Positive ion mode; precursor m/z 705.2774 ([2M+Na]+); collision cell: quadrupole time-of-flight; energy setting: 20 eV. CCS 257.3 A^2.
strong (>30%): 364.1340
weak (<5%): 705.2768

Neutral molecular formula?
C17H21F2NO4
